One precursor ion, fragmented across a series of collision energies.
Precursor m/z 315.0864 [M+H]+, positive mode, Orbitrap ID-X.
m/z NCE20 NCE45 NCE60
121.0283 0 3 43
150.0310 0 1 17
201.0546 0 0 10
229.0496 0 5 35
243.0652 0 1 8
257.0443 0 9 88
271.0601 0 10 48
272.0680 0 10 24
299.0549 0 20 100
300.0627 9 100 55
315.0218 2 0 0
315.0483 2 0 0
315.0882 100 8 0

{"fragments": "300.0627 C16H12O6+, 299.0549 C16H11O6+, 272.0680 C15H12O5+, 271.0601 C15H11O5+, 257.0443 C14H9O5+", "formula": "C17H14O6", "np_class": "Shikimates and Phenylpropanoids > Flavonoids > Flavonols", "smiles": "COc1cc(O)c2c(=O)c(OC)c(-c3ccc(O)cc3)oc2c1", "name": "Kumatakenin", "reported_from": "Glycyrrhiza glabra, Chiliadenus iphionoides, Glycyrrhiza aspera, Cistus laurifolius and 40 more"}
